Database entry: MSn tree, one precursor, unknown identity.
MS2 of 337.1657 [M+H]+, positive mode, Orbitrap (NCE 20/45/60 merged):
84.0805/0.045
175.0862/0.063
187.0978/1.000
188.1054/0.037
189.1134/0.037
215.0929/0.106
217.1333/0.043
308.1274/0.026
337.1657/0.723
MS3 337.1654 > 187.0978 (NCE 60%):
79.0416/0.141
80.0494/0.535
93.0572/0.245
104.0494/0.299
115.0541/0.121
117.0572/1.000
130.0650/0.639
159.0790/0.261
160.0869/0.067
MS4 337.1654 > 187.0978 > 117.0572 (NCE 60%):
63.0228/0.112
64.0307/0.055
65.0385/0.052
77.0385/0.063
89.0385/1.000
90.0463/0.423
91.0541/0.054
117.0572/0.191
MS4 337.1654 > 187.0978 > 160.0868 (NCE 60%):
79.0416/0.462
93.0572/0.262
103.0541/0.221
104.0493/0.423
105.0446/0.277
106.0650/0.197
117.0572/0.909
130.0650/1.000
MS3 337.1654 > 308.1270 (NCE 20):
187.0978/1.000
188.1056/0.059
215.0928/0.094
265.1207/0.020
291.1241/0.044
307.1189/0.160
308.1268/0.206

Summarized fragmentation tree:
C19H21N4O2+ -(C9H10O2)-> C10H11N4+ -(C2H4N3)-> C8H7N+
C19H21N4O2+ -(C9H10O2)-> C10H11N4+ -(CHN)-> C9H10N3+
C19H21N4O2+ -(C2H5)-> C17H16N4O2+
{"formula": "C19H20N4O2", "smiles": "CCOc1ccccc1C(=O)NCc1cc(-c2ccncc2)nn1C"}
